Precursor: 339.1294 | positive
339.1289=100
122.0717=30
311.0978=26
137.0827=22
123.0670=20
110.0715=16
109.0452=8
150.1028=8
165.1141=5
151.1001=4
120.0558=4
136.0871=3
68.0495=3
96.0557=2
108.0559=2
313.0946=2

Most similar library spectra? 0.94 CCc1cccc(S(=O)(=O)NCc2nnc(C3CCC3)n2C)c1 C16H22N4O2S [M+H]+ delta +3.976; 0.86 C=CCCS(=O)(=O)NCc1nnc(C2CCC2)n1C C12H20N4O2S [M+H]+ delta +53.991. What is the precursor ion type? [M+H]+. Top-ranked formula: C15H19FN4O2S. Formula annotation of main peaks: 311.0978 C13H16FN4O2S+; 137.0827 C6H9N4+; 123.0670 C5H7N4+; 122.0717 C6H8N3+; 110.0715 C5H8N3+. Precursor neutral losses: C2H4 (ethylene) to 311.0978. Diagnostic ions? 109.0452 = fluorobenzyl. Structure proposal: Cc1c(F)cccc1S(=O)(=O)NCc1nnc(C2CCC2)n1C. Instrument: Bruker timsTOF Pro 2. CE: 20/40/60 eV combined. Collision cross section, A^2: 178.2.
